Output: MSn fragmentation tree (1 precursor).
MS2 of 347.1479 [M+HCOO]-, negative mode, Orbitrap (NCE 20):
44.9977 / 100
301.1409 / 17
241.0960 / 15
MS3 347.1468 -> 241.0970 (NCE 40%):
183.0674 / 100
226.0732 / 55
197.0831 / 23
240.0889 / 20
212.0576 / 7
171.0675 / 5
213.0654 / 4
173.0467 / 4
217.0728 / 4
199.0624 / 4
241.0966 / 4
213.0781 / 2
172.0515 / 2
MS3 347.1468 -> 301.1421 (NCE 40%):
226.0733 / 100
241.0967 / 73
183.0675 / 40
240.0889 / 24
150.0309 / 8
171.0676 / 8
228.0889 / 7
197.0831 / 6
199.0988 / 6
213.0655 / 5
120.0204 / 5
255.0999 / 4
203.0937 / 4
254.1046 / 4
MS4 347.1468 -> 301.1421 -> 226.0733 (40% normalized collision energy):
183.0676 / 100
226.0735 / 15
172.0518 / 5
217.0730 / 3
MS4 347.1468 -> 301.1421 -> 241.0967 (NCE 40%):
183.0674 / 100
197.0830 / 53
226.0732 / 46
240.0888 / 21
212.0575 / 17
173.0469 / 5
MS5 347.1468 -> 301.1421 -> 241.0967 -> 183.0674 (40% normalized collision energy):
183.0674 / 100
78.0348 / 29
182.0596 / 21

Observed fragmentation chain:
C15H19N6O4- -(C3H8NO3)-> C12H11N5O-
C15H19N6O4- -(CH2O2)-> C14H17N6O2- -(C3H9NO)-> C11H8N5O-
C15H19N6O4- -(CH2O2)-> C14H17N6O2- -(C2H6NO)-> C12H11N5O-
1. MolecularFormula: C14H18N6O2
2. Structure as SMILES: c1(C)noc2ncnc(N(CCO)Cc3ccnn3CC)c12
